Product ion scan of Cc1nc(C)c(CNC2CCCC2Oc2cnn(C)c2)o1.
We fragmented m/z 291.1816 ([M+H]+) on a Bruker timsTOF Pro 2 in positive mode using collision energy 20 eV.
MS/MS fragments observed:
tall [over 30%]	110.0604 / 182.1290
medium [5 to 30%]	84.0816
short [up to 5%]	194.1296 / 291.1830
